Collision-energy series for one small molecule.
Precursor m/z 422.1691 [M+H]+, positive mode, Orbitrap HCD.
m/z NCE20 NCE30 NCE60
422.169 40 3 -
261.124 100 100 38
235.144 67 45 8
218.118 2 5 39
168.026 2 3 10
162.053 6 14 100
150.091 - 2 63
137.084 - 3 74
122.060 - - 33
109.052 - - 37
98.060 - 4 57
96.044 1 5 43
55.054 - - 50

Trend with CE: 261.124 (C14H17N2O3+) dominant early, 162.053 (C7H7F3N+) dominant late.
{"fragments": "261.124 C14H17N2O3+; 235.144 C13H19N2O2+; 162.053 C7H7F3N+; 150.091 C9H12NO+; 137.084 C8H11NO+; 122.060 C7H8NO+; 109.052 C6H7NO+; 98.060 C5H8NO+", "formula": "C21H22F3N3O3", "smiles": "CCOc1ccc(N2CC(CNC(=O)Nc3ccc(C(F)(F)F)cc3)CC2=O)cc1"}
